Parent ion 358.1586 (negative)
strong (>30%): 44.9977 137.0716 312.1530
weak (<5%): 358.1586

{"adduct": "[M+HCOO]-", "neutral_mass": "313.1602", "formula": "C15H21F2N3O2", "fragments": "312.1530 C15H20F2N3O2-, 137.0716 C7H9N2O-", "groups": "urea; pyridine", "smiles": "CCOc1cccc(NC(=O)NC2(C)CCC(F)(F)CC2)n1", "instrument": "Orbitrap ID-X", "collision_energy": "NCE 15"}
